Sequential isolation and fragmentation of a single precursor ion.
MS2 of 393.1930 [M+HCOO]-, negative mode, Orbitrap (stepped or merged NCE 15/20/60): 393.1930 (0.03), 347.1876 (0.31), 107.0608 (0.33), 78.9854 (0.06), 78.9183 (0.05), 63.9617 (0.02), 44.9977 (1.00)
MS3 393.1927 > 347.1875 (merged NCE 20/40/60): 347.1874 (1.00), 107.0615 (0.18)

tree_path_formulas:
C22H25N4O3- -(CH2O2)-> C21H23N4O-
{"formula": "C21H24N4O", "smiles": "Cc1nc2c([nH]1)CC(C(=O)N1CCC(C#N)(c3ccccc3)CC1)CC2"}
